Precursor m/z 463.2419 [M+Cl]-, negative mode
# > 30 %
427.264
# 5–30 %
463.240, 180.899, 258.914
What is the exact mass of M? 428.2722. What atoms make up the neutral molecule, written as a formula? C23H36N6S. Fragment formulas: 427.264 C23H35N6S-. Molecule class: Diazinanes / Piperazines. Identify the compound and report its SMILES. CCN(CC)CCNC(=S)Nc1ccc2nc(N3CCN(CC)CC3)cc(C)c2c1. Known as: D-I03. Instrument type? Orbitrap ID-X. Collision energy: NCE 15.
